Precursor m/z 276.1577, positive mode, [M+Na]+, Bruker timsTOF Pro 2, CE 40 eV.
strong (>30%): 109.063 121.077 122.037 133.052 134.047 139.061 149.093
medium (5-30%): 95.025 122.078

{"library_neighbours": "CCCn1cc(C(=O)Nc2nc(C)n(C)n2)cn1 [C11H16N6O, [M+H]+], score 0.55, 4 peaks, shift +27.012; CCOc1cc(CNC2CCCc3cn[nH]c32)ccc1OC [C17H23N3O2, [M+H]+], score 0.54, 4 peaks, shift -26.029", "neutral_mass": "253.1678", "formula": "C14H23NO3", "precursor_ion": "C14H23NNaO3+", "fragments": "139.061 C5H10NNaO2+, 133.052 C8H7NO+, 122.037 C7H6O2+, 109.063 C5H10NaO+", "groups": "amide, alcohol, methoxy, pyrrolidine", "name": "2-(cyclohex-1-en-1-yl)-1-[(2S,4S)-2-(hydroxymethyl)-4-methoxypyrrolidin-1-yl]ethan-1-one", "smiles": "COC1CC(CO)N(C(=O)CC2=CCCCC2)C1"}
